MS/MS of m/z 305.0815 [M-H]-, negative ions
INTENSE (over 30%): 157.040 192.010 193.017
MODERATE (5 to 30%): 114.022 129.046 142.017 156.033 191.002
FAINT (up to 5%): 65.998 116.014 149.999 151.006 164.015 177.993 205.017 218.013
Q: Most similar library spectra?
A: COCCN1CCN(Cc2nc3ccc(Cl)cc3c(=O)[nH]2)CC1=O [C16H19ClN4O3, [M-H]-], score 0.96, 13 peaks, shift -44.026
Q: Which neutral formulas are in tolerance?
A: C14H15ClN4O2 (+1.4 ppm), C19H14O4 (-1.4 ppm), C6H20Cl2N8S (-6.8 ppm), C15H18N2OS2 (+8.9 ppm), C7H20ClN4O5P (+9.1 ppm); 65 CHNOPSFCl formulas within 10 ppm
Q: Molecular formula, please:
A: C14H15ClN4O2
Q: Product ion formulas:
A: 193.017 C9H6ClN2O-, 191.002 C9H4ClN2O-, 157.040 C9H5N2O-
Q: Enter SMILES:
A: C1C(=O)N(C)CCN1Cc1nc2ccc(Cl)cc2c(=O)[nH]1
Q: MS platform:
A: Bruker timsTOF Pro 2
Q: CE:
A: 60 eV
Q: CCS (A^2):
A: 172.6
